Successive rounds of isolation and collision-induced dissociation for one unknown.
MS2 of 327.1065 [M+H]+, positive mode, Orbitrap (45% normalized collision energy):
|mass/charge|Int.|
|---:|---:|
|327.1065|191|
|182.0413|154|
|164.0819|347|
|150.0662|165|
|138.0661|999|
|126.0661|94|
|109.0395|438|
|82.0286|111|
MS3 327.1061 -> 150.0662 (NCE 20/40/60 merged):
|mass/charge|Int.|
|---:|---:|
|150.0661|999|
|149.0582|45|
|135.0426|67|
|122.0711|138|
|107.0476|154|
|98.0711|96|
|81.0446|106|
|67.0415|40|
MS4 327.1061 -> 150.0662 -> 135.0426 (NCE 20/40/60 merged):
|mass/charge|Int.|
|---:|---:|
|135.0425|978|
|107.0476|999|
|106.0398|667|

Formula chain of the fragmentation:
C14H14F3N4O2+ -(C7H6F3NO)-> C7H8N3O+ -(CH3)-> C6H5N3O+
Formula: C14H13F3N4O2
Smiles: n1ccc(OC2CN(c3nccc(OC)n3)C2)cc1C(F)(F)F
